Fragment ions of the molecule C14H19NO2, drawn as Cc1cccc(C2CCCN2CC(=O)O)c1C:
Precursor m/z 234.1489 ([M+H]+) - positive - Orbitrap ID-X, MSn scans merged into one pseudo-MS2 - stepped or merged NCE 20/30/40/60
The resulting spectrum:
91.054 | 29; 115.054 | 18; 128.062 | 88; 129.070 | 100; 131.085 | 16; 144.093 | 46; 159.117 | 94; 234.149 | 15
